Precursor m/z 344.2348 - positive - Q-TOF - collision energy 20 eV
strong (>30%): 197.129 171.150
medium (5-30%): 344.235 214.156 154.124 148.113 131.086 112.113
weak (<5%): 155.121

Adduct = [M+H]+
Formula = C20H29N3O2
Fragments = 214.156 C10H20N3O2+; 197.129 C10H17N2O2+; 171.150 C9H19N2O+; 154.124 C9H16NO+; 148.113 C10H14N+; 131.086 C10H11+; 112.113 C7H14N+
Rdbe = 8
Smiles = CC(=O)N1CCC(CCNC(=O)NC2(C)Cc3ccccc3C2)CC1
Name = 1-[2-(1-acetylpiperidin-4-yl)ethyl]-3-(2-methyl-2,3-dihydro-1H-inden-2-yl)urea
